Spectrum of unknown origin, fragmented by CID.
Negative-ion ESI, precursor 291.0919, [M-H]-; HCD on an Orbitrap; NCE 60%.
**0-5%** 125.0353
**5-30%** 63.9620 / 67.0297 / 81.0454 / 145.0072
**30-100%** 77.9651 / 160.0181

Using [M-H]-, the arithmetic 291.0919 + 1.0073 gives 292.0992 Da for M.
Filtering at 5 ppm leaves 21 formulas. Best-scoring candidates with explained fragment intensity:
C12H18ClFN2O3 +0.6 ppm, 57%
C13H16N4O2S -0.8 ppm, 100%
C10H14F2N4O4 +3.0 ppm, 57%
C10H17FN4O3S -4.7 ppm, 100%
Coverage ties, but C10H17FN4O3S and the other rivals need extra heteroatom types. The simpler C13H16N4O2S is right (-0.8 ppm; RDBE 8).
Fragment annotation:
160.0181 C4H6N3O2S-, loss of C9H9N
145.0072 C4H5N2O2S-, loss of C9H10N2
81.0454 C4H5N2-, loss of C9H10N2O2S
77.9651 NO2S-, loss of C13H15N3
67.0297 C3H3N2-, loss of C10H12N2O2S
63.9620 O2S-, loss of C13H15N4
Putative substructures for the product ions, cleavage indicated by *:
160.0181 *NS(=O)(=O)c1cn(C)cn1
145.0072 *S(=O)(=O)c1cn(C)cn1
81.0454 *c1cn(C)cn1
77.9651 *NS(*)(=O)=O
Note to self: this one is Cn1cnc(S(=O)(=O)NC2Cc3ccccc3C2N)c1, C13H16N4O2S.
